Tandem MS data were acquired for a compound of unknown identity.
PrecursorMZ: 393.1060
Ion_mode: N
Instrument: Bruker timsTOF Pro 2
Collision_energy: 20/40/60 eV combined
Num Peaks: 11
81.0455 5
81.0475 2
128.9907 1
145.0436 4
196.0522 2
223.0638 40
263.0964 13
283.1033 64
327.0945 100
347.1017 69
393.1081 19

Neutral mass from [M+HCOO]-: 393.1060 - 44.9982 = 348.1078 Da.
96 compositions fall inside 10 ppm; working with C15H22ClFN2O2S (+1.0 ppm; RDBE 5).
Here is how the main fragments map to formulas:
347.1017 C15H21ClFN2O2S-, loss of formic acid from the adduct (CH2O2)
327.0945 C15H20ClN2O2S-, loss of CH3FO2
283.1033 C14H20ClN2S-, loss of C2H3FO4
223.0638 C11H12ClN2O-, loss of C5H11FO3S
145.0436 C5H9N2OS-, loss of C11H14ClFO3
81.0455 C4H5N2-, loss of C12H18ClFO4S
Putative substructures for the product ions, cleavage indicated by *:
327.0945 *c1cc(Cl)ccc1C(NC(=O)NCC(C)S(C)=O)C(C)C
223.0638 *NC(=O)NC(c1ccc(Cl)cc1*)C(C)C
These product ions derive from CC(C)C(NC(=O)NCC(C)S(C)=O)c1ccc(Cl)cc1F, molecular formula C15H22ClFN2O2S.
Stereo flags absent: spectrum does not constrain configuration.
